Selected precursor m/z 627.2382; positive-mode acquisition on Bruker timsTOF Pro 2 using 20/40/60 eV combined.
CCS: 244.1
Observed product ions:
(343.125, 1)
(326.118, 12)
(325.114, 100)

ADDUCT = [2M+Na]+
FORMULA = C14H17F3N2O2
PRECURSOR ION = C28H34F6N4NaO4+
